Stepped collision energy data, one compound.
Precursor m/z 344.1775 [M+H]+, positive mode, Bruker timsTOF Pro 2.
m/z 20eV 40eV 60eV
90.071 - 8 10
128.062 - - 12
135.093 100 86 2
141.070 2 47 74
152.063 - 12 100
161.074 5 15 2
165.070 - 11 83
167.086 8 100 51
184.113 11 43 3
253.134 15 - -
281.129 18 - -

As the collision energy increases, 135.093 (C5H12FN2O+) gives way to 152.063 (C7H7FN3+) as the dominant ion.
{"fragments": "281.129 C17H17N2O2+, 184.113 C13H14N+, 165.070 C13H9+, 161.074 C6H10FN2O2+, 152.063 C7H7FN3+, 141.070 C11H9+, 135.093 C5H12FN2O+, 128.062 C5H7FN3+", "formula": "C19H22FN3O2", "smiles": "CC(NC(=O)NC1CC1c1ccc2ccccc2c1)C(=O)NCCF"}
